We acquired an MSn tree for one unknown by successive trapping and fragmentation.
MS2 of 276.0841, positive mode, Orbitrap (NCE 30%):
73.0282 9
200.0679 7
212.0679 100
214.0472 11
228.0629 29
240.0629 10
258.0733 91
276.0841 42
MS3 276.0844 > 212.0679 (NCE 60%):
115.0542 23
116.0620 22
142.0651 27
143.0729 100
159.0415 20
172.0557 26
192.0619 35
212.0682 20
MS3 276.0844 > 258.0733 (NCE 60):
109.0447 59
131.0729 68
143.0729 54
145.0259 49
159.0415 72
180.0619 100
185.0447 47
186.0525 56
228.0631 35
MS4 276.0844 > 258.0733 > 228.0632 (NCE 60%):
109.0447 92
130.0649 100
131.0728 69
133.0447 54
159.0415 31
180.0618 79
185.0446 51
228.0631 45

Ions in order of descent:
C12H13F3NO3+ -(CH4O3)-> C11H9F3N+
C12H13F3NO3+ -(H2O)-> C12H11F3NO2+ -(CH2O)-> C11H9F3NO+
1. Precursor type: [M+H]+
2. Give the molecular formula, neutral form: C12H12F3NO3
3. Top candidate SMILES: O=C(O)c1cc(C(F)(F)F)ccc1N1CCOCC1
